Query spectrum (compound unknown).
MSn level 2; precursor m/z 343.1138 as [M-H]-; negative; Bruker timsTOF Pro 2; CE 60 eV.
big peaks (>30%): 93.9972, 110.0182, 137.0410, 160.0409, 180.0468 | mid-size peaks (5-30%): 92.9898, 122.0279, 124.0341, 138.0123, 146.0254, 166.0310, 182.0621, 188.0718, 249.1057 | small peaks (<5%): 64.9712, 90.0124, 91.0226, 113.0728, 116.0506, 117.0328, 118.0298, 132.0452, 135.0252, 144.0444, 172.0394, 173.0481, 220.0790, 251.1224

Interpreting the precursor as [M-H]- gives M = 343.1138 + 1.0073, i.e. 344.1211 Da.
Of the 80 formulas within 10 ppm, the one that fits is C15H21FN2O4S (+1.4 ppm, RDBE 6).
Reading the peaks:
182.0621 C9H9FNO2-, loss of C6H11NO2S
180.0468 C9H7FNO2-, loss of C6H13NO2S
166.0310 C8H5FNO2-, loss of C7H15NO2S
160.0409 C9H6NO2-, loss of C6H14FNO2S
138.0123 C7H3FO2-, loss of C8H17N2O2S
124.0341 C7H5FO-, loss of C8H15N2O3S
122.0279 C3H8NO2S-, loss of C12H12FNO2
110.0182 C6H3FO-, loss of C9H17N2O3S
93.9972 CH4NO2S-, loss of C14H16FNO2
Matched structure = N-[1-(2-fluoro-4-hydroxybenzoyl)piperidin-4-yl]-N-methylethane-1-sulfonamide, C15H21FN2O4S, C1CC(N(C)S(=O)(=O)CC)CCN1C(=O)c1ccc(O)cc1F
